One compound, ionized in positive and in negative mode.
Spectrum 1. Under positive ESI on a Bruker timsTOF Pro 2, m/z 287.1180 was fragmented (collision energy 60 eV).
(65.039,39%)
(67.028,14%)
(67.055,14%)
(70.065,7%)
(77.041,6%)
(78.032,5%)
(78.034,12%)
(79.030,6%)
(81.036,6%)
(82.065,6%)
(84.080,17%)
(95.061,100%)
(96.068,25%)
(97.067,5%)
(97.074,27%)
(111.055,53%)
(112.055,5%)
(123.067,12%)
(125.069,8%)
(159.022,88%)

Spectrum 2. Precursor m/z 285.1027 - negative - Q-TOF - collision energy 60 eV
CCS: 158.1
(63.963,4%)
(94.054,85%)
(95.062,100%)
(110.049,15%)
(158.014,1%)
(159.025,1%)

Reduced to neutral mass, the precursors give 286.1107 from 287.1180 as [M+H]+, 286.1100 from 285.1027 as [M-H]-.
Write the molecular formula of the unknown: C11H18N4O3S
Propose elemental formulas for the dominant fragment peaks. from the [M+H]+ precursor, 159.022 C5H7N2O2S+, 111.055 C5H7N2O+, 96.068 C5H8N2+, 95.061 C5H7N2+, 67.028 C3H3N2+
Structural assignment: O=C(CN(C)S(=O)(=O)c1c(C)n[nH]c1C)NC1CC1
